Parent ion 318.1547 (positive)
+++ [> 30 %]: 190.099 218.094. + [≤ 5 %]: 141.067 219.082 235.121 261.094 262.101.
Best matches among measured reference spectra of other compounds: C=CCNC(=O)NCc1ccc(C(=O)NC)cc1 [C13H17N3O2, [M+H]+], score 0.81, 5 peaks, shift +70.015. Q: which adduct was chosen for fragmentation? [M+H]+. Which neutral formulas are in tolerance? C15H19N5O3 (-4.3 ppm), C18H23NO2S (+7.8 ppm), C12H26ClF2N3S (-9.4 ppm); 32 CHNOPSFCl formulas within 10 ppm. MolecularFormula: C15H19N5O3. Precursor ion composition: C15H20N5O3+. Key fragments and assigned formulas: 218.094 C11H12N3O2+, 190.099 C10H12N3O+, 141.067 C6H9N2O2+. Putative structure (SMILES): C=CCNC(=O)NC(=O)Cn1nc(CC)c(CC)c(C#N)c1=O. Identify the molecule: 1-[2-(5-cyano-3,4-diethyl-6-oxo-1,6-dihydropyridazin-1-yl)acetyl]-3-(prop-2-en-1-yl)urea. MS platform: Bruker timsTOF Pro 2. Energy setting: 20 eV. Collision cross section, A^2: 248.7.
